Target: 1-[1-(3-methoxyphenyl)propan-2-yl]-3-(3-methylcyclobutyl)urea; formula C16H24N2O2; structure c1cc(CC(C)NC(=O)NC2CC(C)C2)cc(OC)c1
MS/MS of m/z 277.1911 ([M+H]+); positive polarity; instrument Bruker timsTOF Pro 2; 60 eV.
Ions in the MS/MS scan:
{"ions": {"65.039": [6, "C5H5+"], "77.039": [24, "C6H5+"], "78.046": [18, "C6H6+"], "91.054": [91, "C7H7+"], "93.070": [3, "C7H9+"], "94.042": [4, "C6H6O+"], "106.042": [8, "C7H6O+"], "108.057": [4, "C7H8O+"], "115.054": [5, "C9H7+"], "119.050": [5, "C8H7O+"], "121.065": [100, "C8H9O+"], "134.073": [4, "C9H10O+"]}}
CCS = 165.1
